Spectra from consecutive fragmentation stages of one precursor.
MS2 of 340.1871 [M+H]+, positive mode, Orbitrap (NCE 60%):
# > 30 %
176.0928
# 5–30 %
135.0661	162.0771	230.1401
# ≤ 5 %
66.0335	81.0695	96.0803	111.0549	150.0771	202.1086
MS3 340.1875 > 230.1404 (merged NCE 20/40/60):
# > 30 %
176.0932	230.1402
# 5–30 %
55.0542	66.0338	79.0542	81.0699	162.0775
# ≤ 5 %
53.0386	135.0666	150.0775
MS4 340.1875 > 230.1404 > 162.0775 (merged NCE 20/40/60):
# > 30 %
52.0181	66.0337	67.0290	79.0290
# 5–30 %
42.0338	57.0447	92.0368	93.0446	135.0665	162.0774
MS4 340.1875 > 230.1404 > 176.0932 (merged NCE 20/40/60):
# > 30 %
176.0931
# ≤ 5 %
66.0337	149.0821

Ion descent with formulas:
C17H22N7O+ -(C5H6N2O)-> C12H16N5+ -(C5H8)-> C7H8N5+
C17H22N7O+ -(C5H6N2O)-> C12H16N5+ -(C4H6)-> C8H10N5+
{"formula": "C17H21N7O", "smiles": "Cc1cnc(OCC2CCCN(c3ccc4nnc(C)n4n3)C2)nc1"}
